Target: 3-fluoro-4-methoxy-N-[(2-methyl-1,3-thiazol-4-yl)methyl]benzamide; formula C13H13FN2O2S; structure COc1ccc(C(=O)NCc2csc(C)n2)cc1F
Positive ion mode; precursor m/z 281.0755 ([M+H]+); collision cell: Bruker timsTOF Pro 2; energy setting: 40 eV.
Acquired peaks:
70.996:3 75.024:2 77.040:10 95.030:14[C6H4F+] 97.045:4[C6H6F+] 110.017:7[C6H3FO+] 112.022:6[C5H6NS+] 125.040:25[C7H6FO+] 153.035:100[C8H6FO2+]
